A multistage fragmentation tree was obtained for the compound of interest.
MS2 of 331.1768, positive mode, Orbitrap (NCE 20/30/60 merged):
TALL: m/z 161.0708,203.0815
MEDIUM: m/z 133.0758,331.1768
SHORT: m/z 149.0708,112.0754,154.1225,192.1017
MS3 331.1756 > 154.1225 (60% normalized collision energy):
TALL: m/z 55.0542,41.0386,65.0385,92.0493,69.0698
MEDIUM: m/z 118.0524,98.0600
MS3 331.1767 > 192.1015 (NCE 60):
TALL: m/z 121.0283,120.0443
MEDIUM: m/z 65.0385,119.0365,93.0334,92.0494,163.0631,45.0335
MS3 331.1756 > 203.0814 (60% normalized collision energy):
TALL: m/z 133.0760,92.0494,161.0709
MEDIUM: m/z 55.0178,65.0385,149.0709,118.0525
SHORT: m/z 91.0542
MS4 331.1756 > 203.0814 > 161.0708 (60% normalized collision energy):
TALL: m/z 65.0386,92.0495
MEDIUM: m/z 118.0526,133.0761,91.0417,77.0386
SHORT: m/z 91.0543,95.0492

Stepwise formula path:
C17H23N4O3+ -(C6H12N2O)-> C11H11N2O2+ -(C2H2O)-> C9H9N2O+
Precursor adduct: [M+H]+. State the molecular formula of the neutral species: C17H22N4O3. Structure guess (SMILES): Cn1c(=O)n(CCC(=O)N2CCCC(C(N)=O)C2)c2ccccc21.
